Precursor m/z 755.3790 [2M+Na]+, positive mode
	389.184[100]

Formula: C22H26N2O3
Fragments: 389.184 C22H26N2NaO3+
Instrument: Bruker timsTOF Pro 2
Collision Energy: 40 eV
Ccs: 269.9
